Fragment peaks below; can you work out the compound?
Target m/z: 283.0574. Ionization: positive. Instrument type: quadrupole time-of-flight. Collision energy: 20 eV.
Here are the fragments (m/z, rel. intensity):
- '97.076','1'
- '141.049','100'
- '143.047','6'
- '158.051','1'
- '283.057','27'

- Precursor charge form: [M+H]+
- Which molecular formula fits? C12H14N2O2S2
- Give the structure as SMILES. c1ccccc1S(=O)(=O)Cc1csc(N(C)C)n1
